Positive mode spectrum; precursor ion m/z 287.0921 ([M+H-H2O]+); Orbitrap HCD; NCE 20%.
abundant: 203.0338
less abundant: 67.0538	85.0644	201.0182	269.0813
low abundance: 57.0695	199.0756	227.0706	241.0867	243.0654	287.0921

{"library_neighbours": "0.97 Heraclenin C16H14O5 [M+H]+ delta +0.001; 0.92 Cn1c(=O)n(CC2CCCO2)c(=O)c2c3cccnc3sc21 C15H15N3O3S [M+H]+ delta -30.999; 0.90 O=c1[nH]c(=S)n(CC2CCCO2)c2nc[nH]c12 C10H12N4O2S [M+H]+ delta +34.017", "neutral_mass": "304.0947", "candidate_formulas": "C16H16O6 (+2.3 ppm), C12H20F4S2 (+3.7 ppm), C11H17ClF4N2O (-3.8 ppm); 27 CHNOPSFCl formulas within 5 ppm", "formula": "C16H16O6", "fragments": "203.0338 C11H7O4+, 85.0644 C5H9O+, 67.0538 C5H7+", "rdbe": "9", "class": "Phenylpropanoids and polyketides > Coumarins and derivatives > Furanocoumarins", "np_class": "Shikimates and Phenylpropanoids > Coumarins", "name": "Heraclenol", "smiles": "OC(C)(C)C(O)COc1c2occc2cc2ccc(=O)oc12", "main_family": "Rutaceae"}
